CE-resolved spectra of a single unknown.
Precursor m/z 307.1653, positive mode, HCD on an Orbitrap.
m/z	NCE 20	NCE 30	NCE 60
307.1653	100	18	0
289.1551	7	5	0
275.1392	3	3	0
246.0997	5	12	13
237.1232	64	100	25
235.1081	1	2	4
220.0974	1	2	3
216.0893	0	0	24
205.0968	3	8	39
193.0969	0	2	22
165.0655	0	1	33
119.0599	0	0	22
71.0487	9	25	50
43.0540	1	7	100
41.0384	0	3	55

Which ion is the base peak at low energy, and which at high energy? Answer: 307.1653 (C16H23N2O4+) and 43.0540 (C3H7+), respectively.
adduct	[M+H]+
formula	C16H22N2O4
name	methyl 3-(butyrylamino)-4-(4-morpholinyl)benzoate
smiles	CCCC(=O)Nc1cc(C(=O)OC)ccc1N1CCOCC1
